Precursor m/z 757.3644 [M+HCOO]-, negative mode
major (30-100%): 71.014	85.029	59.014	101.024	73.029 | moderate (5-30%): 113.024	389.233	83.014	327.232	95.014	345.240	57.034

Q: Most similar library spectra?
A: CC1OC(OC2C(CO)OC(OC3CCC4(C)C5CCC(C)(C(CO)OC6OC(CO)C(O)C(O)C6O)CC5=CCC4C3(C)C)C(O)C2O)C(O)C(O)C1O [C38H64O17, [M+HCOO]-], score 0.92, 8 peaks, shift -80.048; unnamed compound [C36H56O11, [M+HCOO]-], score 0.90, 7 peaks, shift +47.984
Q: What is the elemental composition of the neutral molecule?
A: C36H56O14
Q: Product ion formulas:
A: 101.024 C4H5O3-, 85.029 C4H5O2-, 73.029 C3H5O2-, 71.014 C3H3O2-, 59.014 C2H3O2-
Q: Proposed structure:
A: COC1C(O)C(C)OC(OC2C(CO)OC(OC3CC(O)C4(C)C(CCC5C4CCC4(C)C(C6=CC(=O)OC6)CCC54O)C3)C(O)C2O)C1O
Q: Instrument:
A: Orbitrap ID-X
Q: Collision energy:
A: 60% (normalized)
